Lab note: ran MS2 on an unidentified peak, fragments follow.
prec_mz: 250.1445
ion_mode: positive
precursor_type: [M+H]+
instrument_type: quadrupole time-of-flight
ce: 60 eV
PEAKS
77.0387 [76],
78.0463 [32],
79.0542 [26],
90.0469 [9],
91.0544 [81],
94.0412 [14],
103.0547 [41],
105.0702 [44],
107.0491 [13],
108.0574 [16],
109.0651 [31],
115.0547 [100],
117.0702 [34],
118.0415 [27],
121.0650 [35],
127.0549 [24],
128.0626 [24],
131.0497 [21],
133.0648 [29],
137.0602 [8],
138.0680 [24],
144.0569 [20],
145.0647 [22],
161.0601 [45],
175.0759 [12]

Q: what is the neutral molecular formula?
C14H19NO3
Notes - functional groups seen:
amide, methoxy, benzene ring, pyrrolidine
Which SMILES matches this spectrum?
COc1cc(OC)cc(C2CCN(C(C)=O)C2)c1
